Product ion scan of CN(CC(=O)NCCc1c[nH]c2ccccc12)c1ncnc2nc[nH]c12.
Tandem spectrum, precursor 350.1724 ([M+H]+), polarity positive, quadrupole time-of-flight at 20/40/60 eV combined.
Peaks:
119.035,5[C5H3N4+] 121.051,6[C5H5N4+] 135.067,14 162.078,100[C7H8N5+] 190.073,75[C8H8N5O+] 350.173,11[C18H20N7O+]
Ion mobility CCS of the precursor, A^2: 176.3
